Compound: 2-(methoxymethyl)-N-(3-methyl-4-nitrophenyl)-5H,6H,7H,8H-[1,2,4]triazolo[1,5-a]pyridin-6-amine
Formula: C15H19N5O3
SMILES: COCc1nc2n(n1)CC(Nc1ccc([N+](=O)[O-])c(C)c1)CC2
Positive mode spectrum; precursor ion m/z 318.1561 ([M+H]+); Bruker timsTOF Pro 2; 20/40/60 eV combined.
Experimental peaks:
mz,intensity
122.0720,14
130.0658,12
136.0876,20
144.0795,23
228.1371,13
239.1294,22
240.1363,61
256.1317,20
268.1190,12
286.1301,100
318.1564,50
CCS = 183.4
